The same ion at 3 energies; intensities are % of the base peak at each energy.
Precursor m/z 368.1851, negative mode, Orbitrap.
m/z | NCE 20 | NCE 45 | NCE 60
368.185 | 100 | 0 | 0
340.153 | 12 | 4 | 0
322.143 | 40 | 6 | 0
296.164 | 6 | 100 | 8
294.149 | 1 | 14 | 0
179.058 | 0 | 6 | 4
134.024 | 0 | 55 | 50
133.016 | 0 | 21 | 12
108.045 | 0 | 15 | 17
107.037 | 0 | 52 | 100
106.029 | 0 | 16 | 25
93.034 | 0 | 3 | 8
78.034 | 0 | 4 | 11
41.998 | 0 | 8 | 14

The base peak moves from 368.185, C22H26NO4-, at the lowest energy to 107.037, C6H5NO-, at the highest.
adduct	[M-H]-
fragments	340.153 C20H22NO4-; 322.143 C20H20NO3-; 296.164 C19H22NO2-; 294.149 C19H20NO2-; 134.024 C7H4NO2-; 133.016 C7H3NO2-; 108.045 C6H6NO-; 107.037 C6H5NO-
formula	C22H27NO4
smiles	C(c1ccc(C(C)C(=O)Nc2ccc(O)c(C(=O)OCC)c2)cc1)C(C)C
